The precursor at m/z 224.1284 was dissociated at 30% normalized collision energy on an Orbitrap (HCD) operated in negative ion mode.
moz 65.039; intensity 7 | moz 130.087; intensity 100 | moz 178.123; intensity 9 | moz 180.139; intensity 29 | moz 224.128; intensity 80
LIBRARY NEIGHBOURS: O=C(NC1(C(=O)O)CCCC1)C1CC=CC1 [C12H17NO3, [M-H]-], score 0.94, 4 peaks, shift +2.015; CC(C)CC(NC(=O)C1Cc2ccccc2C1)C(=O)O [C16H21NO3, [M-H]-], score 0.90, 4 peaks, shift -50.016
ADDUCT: [M-H]-
FORMULA: C12H19NO3
PRECURSOR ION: C12H18NO3-
FRAGMENTS: 180.139 C11H18NO-; 178.123 C11H16NO-; 130.087 C6H12NO2-
NEUTRAL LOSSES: CO2 (carbon dioxide) to 180.139; CH2O2 (formic acid (or H2O + CO)) to 178.123
SMILES: CC(C)(C)C(NC(=O)C1CC=CC1)C(=O)O
NAME: 2-(Cyclopent-3-ene-1-carboxamido)-3,3-dimethylbutanoic acid
